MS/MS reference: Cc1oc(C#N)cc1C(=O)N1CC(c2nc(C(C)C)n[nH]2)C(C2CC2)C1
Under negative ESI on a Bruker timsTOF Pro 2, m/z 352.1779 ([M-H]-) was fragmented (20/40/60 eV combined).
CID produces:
- big peaks: 352.177 [C19H22N5O2-] / 219.161 [C12H19N4-]
- mid-size peaks: 325.166 [C18H21N4O2-] / 310.167 [C17H20N5O-] / 217.146 [C12H17N4-] / 176.120 [C10H14N3-] / 89.999 [C5NO-]
- small peaks: 297.171 [C17H21N4O-] / 201.115 [C11H13N4-] / 190.135 [C11H16N3-] / 188.106 [C12H14NO-] / 174.103 [C10H12N3-]
CCS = 200.9
